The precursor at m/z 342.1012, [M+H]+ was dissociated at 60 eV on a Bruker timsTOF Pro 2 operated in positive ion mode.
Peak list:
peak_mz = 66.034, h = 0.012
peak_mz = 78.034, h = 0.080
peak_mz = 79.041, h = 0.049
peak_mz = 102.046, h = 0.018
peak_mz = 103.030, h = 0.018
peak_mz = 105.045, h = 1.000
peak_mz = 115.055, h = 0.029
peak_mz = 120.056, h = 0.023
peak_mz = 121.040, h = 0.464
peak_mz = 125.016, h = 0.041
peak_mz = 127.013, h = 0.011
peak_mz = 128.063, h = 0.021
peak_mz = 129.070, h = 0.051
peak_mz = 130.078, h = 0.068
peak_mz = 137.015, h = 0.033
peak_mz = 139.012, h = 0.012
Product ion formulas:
130.078 C10H10+, 129.070 C10H9+, 121.040 C6H5N2O+, 105.045 C6H5N2+, 78.034 C5H4N+
Suggest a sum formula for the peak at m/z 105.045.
C6H5N2+
Mass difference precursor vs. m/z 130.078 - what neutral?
C8H7ClN3O2
Predicted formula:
C18H16ClN3O2
Ring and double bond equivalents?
12
Functional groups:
benzene ring, pyridine, aryl chloride
Molecular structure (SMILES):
Clc1cccc(C2(c3nc(-c4cccnc4)no3)CCOCC2)c1
